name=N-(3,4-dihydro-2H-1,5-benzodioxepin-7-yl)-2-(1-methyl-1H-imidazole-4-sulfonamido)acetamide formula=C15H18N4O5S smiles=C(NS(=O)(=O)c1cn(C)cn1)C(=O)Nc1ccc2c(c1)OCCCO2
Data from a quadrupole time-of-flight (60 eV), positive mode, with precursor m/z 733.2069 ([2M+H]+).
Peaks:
• (83.0604 58)
• (163.0172 9)
• (166.0856 4)
• (174.0340 100)
• (176.0700 5)
• (367.1071 64)
Ion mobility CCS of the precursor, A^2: 244.3
